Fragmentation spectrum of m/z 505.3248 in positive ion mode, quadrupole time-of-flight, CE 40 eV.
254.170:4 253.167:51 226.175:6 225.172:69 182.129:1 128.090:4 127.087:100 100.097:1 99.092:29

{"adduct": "[2M+H]+", "formula": "C12H20N4O2", "fragments": "253.167 C12H21N4O2+; 225.172 C11H21N4O+; 127.087 C6H11N2O+; 99.092 C5H11N2+", "smiles": "CC1C(=O)NCCN1Cc1nnc(C(C)(C)C)o1"}
